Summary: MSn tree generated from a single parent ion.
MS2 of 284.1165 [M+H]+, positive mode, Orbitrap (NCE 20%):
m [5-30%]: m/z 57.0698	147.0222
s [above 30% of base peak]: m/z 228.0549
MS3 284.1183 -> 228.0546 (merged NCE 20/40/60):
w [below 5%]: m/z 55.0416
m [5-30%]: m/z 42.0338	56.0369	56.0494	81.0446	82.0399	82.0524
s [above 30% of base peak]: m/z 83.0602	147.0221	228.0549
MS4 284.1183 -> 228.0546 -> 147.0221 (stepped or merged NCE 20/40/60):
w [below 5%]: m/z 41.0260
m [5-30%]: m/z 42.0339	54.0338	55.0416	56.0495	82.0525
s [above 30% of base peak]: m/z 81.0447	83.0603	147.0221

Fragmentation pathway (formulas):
C11H18N5O2S+ -(C4H8)-> C7H10N5O2S+ -(C3H3N3)-> C4H7N2O2S+
Which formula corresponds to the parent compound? C11H17N5O2S
Identity: N-(1-tert-butyl-1H-pyrazol-4-yl)-1-methyl-1H-pyrazole-5-sulfonamide
Which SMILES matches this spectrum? N(c1cnn(C(C)(C)C)c1)S(=O)(=O)c1ccnn1C
